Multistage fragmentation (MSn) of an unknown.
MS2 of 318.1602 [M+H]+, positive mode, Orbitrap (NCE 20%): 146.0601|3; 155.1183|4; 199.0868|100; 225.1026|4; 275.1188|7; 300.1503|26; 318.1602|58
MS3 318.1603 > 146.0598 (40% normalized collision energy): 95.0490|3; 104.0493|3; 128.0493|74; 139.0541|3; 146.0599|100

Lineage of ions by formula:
C20H20N3O+ -(C11H12N2)-> C9H8NO+
Elemental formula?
C20H19N3O
Assigned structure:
c12ccccc1ccc(C(=O)N1CCN(c3ccccc3)CC1)n2
Compound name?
2-[(4-phenyl-1-piperazinyl)carbonyl]quinoline
